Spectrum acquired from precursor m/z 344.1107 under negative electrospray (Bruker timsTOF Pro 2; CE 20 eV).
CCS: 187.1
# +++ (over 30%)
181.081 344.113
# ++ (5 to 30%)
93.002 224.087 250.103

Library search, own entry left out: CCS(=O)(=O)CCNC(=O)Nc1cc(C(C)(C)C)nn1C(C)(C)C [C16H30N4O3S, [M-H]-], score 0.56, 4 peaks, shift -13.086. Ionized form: [M-H]-. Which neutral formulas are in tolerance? C14H23N3O3S2 (-0.3 ppm), C17H19F4NS (+1.6 ppm), C13H23Cl2F2N3O (-1.9 ppm), C15H16FN7S (+2.3 ppm), C12H20FN7S2 (-7.5 ppm); 67 CHNOPSFCl formulas within 10 ppm. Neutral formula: C14H23N3O3S2. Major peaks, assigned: 250.103 C12H16N3OS-; 224.087 C10H14N3OS-; 181.081 C9H13N2S-; 93.002 C2H5O2S-. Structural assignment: CCS(=O)(=O)CCNC(=O)Nc1ncc(C2CCCCC2)s1.
